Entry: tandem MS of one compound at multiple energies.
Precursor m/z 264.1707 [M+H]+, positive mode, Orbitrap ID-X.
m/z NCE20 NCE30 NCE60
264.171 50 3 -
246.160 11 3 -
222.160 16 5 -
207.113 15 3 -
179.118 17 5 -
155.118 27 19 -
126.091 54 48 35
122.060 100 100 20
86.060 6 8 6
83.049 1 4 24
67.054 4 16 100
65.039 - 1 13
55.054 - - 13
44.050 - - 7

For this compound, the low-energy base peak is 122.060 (C7H8NO+) and the high-energy base peak is 67.054 (C5H7+).
For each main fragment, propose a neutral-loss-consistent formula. 246.160 C14H20N3O+; 222.160 C12H20N3O+; 207.113 C11H15N2O2+; 179.118 C10H15N2O+; 155.118 C8H15N2O+; 126.091 C7H12NO+; 122.060 C7H8NO+; 83.049 C5H7O+. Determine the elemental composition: C14H21N3O2. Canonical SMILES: CC1(C)CC(=O)NCCN1Cc1ncc(C2CC2)o1.
